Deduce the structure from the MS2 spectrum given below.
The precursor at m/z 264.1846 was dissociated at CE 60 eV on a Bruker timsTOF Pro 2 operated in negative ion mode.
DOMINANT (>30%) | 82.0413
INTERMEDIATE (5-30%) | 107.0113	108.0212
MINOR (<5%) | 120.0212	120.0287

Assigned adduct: [M-H]-. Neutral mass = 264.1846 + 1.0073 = 265.1919 Da.
Within 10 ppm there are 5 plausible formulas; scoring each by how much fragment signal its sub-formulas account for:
C11H28N3O2P -0.1 ppm, 0%
C12H28ClN3O -0.8 ppm, 0%
C10H24FN5O2 +1.8 ppm, 0%
C13H23N5O +6.1 ppm, 89%
C10H27N5OS -6.6 ppm, 0%
Most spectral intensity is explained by C13H23N5O; it sits at +6.1 ppm with RDBE 5.
Top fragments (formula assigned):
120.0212 C5H2N3O-, loss of C8H20N2
108.0212 C4H2N3O-, loss of C9H20N2
107.0113 C4HN3O-, loss of C9H21N2
82.0413 C3H4N3-, loss of C10H18N2O
Structural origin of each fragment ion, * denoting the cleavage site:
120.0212 *Cn1nccc1NC(*)=O
108.0212 *C(=O)Nc1ccnn1*
107.0113 *C(=O)Nc1ccnn1*
82.0413 *Nc1ccnn1*
These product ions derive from CCCn1nccc1NC(=O)N1CCN(C)CC1C, molecular formula C13H23N5O.
